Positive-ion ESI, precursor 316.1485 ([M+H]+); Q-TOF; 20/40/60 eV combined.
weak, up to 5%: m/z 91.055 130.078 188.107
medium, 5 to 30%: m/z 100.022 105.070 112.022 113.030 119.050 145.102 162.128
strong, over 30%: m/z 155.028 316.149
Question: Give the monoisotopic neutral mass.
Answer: 315.1405
Question: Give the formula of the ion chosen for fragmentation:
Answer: C17H22N3OS+
Question: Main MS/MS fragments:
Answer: 155.028 C6H7N2OS+, 113.030 C5H7NS+, 112.022 C5H6NS+
Question: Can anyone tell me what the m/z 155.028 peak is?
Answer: C6H7N2OS+
Question: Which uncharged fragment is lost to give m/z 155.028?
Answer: C11H15N
Question: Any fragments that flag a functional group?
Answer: 91.055 = benzyl/tropylium
Question: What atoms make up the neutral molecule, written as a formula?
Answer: C17H21N3OS
Question: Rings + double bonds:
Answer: 9
Question: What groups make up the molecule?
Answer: urea; benzene ring; pyrrolidine; thiazole
Question: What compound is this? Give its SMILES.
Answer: Cc1ncc(CNC(=O)N2CCC(c3ccccc3C)C2)s1
